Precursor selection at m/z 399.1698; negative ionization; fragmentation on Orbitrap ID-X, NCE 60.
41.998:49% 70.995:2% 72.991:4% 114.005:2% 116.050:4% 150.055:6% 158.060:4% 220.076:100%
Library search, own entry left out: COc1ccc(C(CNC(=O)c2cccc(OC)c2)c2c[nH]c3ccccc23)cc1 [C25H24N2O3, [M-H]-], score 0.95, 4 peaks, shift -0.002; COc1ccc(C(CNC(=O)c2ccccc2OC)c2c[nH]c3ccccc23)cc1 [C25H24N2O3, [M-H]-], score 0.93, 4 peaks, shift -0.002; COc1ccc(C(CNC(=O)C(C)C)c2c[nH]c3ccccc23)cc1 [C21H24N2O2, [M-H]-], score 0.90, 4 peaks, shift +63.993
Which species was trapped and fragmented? [M-H]-
Anyone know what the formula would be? C25H24N2O3
Note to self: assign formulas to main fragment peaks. 220.076 C15H10NO-; 150.055 C8H8NO2-; 41.998 CNO-
Diagnostic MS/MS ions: 41.998 = cyanate
Elucidated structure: COc1ccc(C(=O)NCC(c2ccc(OC)cc2)c2c[nH]c3ccccc23)cc1
What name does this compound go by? N-[2-(1H-indol-3-yl)-2-(4-methoxyphenyl)ethyl]-4-methoxybenzamide
